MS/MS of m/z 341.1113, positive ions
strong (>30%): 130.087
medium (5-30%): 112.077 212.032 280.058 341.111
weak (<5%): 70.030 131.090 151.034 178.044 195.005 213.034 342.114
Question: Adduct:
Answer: [M+H]+
Question: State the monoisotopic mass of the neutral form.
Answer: 340.1028
Question: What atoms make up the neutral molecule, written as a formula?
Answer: C14H20N4O2S2
Question: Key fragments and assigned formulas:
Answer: 280.058 C12H14N3OS2+; 212.032 C8H10N3S2+; 195.005 C8H7N2S2+; 130.087 C6H12NO2+; 112.077 C6H10NO+
Question: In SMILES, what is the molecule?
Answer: Cc1sc2nc(SCCCC(=O)NCCO)nc(N)c2c1C
Question: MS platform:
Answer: Bruker timsTOF Pro 2
Question: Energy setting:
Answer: 20/40/60 eV combined
Question: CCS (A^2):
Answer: 180.1
